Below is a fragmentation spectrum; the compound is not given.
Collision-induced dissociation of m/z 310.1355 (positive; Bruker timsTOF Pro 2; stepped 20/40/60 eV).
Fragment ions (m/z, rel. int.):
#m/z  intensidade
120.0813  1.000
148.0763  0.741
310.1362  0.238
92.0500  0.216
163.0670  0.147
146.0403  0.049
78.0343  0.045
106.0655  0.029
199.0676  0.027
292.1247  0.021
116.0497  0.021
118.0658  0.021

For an [M+H]+ ion, the uncharged species has mass 310.1355 - 1.0073 = 309.1282 Da.
Of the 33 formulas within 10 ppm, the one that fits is C18H16FN3O (+1.6 ppm, RDBE 12).
Fragment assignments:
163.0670 C9H8FN2+, loss of C9H9NO
148.0763 C9H10NO+, loss of C9H7FN2
146.0403 C9H5FN+, loss of C9H12N2O
120.0813 C8H10N+, loss of C10H7FN2O
92.0500 C6H6N+, loss of C12H11FN2O
Suggested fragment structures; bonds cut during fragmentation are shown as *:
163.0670 *Nc1cnc2c(F)cccc2c1
148.0763 *C(=O)CCCc1ccccn1
146.0403 *c1cnc2c(F)cccc2c1
120.0813 *CCCc1ccccn1
Record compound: N-(8-fluoroquinolin-3-yl)-4-(pyridin-2-yl)butanamide [C18H16FN3O] O=C(CCCc1ccccn1)Nc1cnc2c(F)cccc2c1
